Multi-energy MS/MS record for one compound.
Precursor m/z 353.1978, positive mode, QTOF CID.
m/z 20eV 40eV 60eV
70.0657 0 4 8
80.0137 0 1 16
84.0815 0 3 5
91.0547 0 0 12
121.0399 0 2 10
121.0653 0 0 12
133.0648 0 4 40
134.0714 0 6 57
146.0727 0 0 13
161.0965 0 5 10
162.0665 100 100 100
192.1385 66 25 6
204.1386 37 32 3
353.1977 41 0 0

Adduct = [M+H]+
Fragments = 204.1386 C13H18NO+; 192.1385 C12H18NO+; 162.0665 C8H8N3O+; 161.0965 C11H13O+; 146.0727 C8H8N3+; 134.0714 C7H8N3+; 133.0648 C9H9O+; 121.0653 C8H9O+
Formula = C20H24N4O2
Smiles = COc1cccc(C2CCN(Cc3nc4ccc(OC)nc4[nH]3)CC2)c1
Name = 1-({5-methoxy-3H-imidazo[4,5-b]pyridin-2-yl}methyl)-4-(3-methoxyphenyl)piperidine
